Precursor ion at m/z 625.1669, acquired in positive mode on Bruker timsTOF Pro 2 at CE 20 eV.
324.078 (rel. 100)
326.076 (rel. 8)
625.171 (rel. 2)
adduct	[2M+Na]+
formula	C15H15N3O2S
